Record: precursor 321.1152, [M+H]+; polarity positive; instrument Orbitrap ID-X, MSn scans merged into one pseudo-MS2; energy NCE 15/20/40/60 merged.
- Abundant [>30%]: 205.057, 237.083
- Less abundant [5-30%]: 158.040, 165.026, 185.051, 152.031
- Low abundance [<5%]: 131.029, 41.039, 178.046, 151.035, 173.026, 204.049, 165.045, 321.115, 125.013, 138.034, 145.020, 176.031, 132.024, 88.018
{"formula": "C15H14F2N4O2", "smiles": "c1c(C#N)cc(F)c(N2CC(OC)CC2c2nnc(C)o2)c1F"}
